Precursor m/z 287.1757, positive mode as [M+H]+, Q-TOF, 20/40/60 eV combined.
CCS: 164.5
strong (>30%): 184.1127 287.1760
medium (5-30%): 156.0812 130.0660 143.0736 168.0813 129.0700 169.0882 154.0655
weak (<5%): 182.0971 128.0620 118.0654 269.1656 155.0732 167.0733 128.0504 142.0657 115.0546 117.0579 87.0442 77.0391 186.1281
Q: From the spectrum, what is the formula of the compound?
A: C17H22N2O2
Q: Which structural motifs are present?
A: carboxylic acid, tertiary amine, benzene ring, indole, piperidine
Q: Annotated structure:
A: C(CCN1CCCCC1c1cc2ccccc2[nH]1)C(=O)O
Q: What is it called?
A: 4-[2-(1H-indol-2-yl)piperidin-1-yl]butanoic acid
